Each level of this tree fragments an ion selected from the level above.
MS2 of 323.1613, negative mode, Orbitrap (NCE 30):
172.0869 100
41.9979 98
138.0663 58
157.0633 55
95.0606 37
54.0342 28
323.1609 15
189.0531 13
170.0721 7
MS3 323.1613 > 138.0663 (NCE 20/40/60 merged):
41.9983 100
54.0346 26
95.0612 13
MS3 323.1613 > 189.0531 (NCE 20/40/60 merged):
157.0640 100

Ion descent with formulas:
C17H19N6O- -(C11H11N3)-> C6H8N3O-
adduct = [M-H]-
formula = C17H20N6O
smiles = Cc1cc(C(=O)NCCc2nnc(-c3ccccc3)n2C)n(C)n1
